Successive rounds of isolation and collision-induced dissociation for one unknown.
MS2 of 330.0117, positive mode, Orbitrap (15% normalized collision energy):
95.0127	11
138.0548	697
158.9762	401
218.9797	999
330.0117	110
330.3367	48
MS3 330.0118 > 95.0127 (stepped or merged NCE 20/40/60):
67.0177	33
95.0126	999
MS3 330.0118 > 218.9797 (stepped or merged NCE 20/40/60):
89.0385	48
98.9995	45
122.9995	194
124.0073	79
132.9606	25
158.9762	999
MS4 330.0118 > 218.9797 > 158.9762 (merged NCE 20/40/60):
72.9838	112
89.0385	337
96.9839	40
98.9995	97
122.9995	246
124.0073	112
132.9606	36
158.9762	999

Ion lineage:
C14H14Cl2NO2S+ -(C9H11Cl2NS)-> C5H3O2+
C14H14Cl2NO2S+ -(C5H5NO2)-> C9H9Cl2S+ -(C2H4S)-> C7H5Cl2+
Which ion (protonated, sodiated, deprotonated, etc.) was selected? [M+H]+
Which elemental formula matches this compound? C14H13Cl2NO2S
Top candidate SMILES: c1ccc(Cl)c(CSCCNC(=O)c2ccco2)c1Cl
Title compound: N-{2-[(2,6-dichlorobenzyl)sulfanyl]ethyl}-2-furamide
